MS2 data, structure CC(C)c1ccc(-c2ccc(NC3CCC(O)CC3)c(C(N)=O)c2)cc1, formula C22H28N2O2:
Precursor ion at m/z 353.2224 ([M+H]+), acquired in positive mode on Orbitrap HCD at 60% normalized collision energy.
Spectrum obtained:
mz_array <- c(238.123, 210.128, 300.175, 81.070, 168.081, 167.073, 284.144, 318.186, 79.054, 195.105, 285.152, 248.144)
intensity_array <- c(1000, 901, 293, 293, 287, 282, 112, 112, 103, 99, 79, 55)
ann <- c("C16H16NO+", "C15H16N+", "C22H22N+", "C6H9+", "C12H10N+", "C12H9N+", "C21H18N+", "C22H24NO+", "C6H7+", "C14H13N+", "C21H19N+", "C18H18N+")
